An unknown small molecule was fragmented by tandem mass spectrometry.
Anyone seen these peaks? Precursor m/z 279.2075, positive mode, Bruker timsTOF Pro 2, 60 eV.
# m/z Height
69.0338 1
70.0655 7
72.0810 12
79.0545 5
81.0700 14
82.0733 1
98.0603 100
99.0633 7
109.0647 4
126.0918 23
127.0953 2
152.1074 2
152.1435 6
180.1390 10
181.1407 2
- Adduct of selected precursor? [M+H]+
- Proposed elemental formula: C16H26N2O2
- Which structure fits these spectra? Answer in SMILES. O=C(C1CCC(C(=O)N2CCCC2)CC1)N1CCCC1
